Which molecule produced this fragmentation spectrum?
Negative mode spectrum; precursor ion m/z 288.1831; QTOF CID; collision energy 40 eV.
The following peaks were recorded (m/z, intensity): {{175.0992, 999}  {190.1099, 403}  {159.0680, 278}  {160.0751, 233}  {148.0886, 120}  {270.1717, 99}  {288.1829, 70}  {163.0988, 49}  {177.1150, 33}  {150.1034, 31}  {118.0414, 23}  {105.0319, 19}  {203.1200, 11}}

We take [M-H]-, so the intact neutral weighs 288.1831 + 1.0073 = 289.1904 Da.
Candidates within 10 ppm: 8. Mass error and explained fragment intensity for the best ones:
C15H23N5O +0.4 ppm, 100%
C14H27NO5 +5.0 ppm, 82%
C13H28N3O2P -5.3 ppm, 83%
C14H28ClN3O -5.9 ppm, 81%
Fragments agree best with C15H23N5O, which has 7 rings plus double bonds and a +0.4 ppm error.
Interpreting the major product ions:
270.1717 C15H20N5-, loss of water (H2O)
190.1099 C9H12N5-, loss of C6H10O
177.1150 C9H13N4-, loss of C6H9NO
175.0992 C9H11N4-, loss of C6H11NO
163.0988 C8H11N4-, loss of C7H11NO
159.0680 C8H7N4-, loss of C7H15NO
Pieces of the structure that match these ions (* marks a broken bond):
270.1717 *C1CCC(CNc2ccc3nnc(C(C)(C)C)n3n2)C1
190.1099 *Nc1ccc2nnc(C(C)(C)C)n2n1
177.1150 *c1ccc2nnc(C(C)(C)C)n2n1
175.0992 *c1ccc2nnc(C(C)(C)C)n2n1
Assigned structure CC(C)(C)c1nnc2ccc(NCC3CCC(O)C3)nn12; molecular formula C15H23N5O.
Stereochemistry: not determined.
